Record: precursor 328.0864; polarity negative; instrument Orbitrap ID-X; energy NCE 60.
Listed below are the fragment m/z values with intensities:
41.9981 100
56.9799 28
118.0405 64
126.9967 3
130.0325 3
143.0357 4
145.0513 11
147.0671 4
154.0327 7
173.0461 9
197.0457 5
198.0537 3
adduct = [M-H]-
formula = C15H15N5O2S
smiles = C1COC(c2nc(C(=O)NCc3nc4ncccc4[nH]3)cs2)C1
name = N-({3H-imidazo[4,5-b]pyridin-2-yl}methyl)-2-(oxolan-2-yl)-1,3-thiazole-4-carboxamide
